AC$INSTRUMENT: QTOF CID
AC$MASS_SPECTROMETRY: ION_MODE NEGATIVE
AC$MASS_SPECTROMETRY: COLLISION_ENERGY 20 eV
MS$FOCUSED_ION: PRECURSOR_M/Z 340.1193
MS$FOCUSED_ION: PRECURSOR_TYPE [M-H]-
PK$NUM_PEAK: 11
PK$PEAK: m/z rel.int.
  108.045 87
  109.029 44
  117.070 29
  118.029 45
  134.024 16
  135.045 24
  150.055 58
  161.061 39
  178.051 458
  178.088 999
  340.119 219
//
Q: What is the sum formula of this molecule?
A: C19H19NO5
Q: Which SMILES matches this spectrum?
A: Cc1cccc(C(CC(=O)O)NC(=O)C2COc3ccccc3O2)c1
